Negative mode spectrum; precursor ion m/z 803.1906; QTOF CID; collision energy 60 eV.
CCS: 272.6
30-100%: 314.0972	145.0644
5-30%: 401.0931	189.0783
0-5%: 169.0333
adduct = [2M-H]-
formula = C18H18N4O5S
fragments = 189.0783 C9H9N4O-
smiles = Cc1ccc(S(=O)(=O)Nc2cccc(-n3cn[nH]c3=O)c2C)c(C)c1C(=O)O
name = 2,6-dimethyl-3-{[2-methyl-3-(5-oxo-4,5-dihydro-1H-1,2,4-triazol-4-yl)phenyl]sulfamoyl}benzoic acid
